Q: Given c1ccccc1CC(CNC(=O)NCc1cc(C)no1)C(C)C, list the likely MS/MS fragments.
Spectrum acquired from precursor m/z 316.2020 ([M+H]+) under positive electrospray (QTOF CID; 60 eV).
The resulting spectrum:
91.0547	999	C7H7+
96.0451	196	C5H6NO+
105.0704	189	C8H9+
77.0391	56	C6H5+
79.0549	43	C6H7+
103.0547	38	C8H7+
CCS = 173.8
